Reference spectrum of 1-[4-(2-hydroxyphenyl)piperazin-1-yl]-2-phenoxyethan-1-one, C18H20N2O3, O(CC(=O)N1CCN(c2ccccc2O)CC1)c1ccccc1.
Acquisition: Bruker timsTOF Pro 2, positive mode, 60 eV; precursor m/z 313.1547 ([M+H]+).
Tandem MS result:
1) 146.0604[14]
2) 136.0760[25]
3) 122.0603[11]
4) 120.0449[79]
5) 107.0494[11]
6) 93.0336[16]
7) 79.0542[15]
8) 77.0386[100]
Ion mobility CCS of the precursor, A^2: 169.7
